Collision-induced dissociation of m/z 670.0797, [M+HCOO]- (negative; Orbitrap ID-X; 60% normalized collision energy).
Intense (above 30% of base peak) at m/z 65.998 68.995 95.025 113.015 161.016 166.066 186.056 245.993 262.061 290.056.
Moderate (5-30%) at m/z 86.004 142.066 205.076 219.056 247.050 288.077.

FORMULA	C26H17ClF9N3O3
GROUPS	amide; benzene ring; trifluoromethyl; aryl chloride
NAME	Afoxolaner
SMILES	O=C(CNC(=O)c1ccc(C2=NOC(c3cc(Cl)cc(C(F)(F)F)c3)(C(F)(F)F)C2)c2ccccc12)NCC(F)(F)F
